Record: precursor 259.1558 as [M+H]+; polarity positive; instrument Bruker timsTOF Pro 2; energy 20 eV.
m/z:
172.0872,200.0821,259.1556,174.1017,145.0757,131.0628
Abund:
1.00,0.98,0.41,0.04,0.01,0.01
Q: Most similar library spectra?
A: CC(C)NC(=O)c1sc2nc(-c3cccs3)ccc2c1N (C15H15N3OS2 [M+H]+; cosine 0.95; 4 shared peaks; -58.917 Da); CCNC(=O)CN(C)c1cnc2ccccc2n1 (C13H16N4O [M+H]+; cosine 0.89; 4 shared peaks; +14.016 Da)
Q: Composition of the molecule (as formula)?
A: C14H18N4O
Q: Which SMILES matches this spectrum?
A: CC(C)NC(=O)CN(C)c1cnc2ccccc2n1
